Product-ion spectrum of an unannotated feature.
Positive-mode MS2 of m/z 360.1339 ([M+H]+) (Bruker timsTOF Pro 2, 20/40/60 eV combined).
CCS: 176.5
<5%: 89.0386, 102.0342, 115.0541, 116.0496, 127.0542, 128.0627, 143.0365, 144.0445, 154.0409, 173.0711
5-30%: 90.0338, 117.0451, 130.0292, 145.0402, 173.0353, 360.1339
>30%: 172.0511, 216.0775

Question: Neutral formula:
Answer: C21H17N3O3
Question: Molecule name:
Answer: N-[2-(naphthalen-2-yloxy)ethyl]-4-oxo-3,4-dihydrophthalazine-1-carboxamide
Question: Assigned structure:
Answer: O=C(NCCOc1ccc2ccccc2c1)c1n[nH]c(=O)c2ccccc12
